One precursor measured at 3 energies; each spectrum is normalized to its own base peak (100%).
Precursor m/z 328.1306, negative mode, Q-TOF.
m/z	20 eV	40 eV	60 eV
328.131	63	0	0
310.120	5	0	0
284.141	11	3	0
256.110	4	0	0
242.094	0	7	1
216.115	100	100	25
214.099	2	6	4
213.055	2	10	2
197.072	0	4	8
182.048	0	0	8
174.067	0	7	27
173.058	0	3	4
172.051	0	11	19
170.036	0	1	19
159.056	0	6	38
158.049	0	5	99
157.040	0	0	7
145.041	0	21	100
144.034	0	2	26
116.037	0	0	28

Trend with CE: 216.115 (C12H14N3O-) dominant early, 145.041 (C8H5N2O-) dominant late.
- What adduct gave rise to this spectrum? [M-H]-
- Assign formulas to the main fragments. 284.141 C16H18N3O2-; 216.115 C12H14N3O-; 174.067 C9H8N3O-; 172.051 C9H6N3O-; 170.036 C9H4N3O-; 159.056 C9H7N2O-; 158.049 C9H6N2O-; 145.041 C8H5N2O-
- What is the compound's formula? C17H19N3O4
- Output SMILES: CC(C)N(Cc1nc2ccccc2c(=O)[nH]1)C(=O)C1CC1C(=O)O
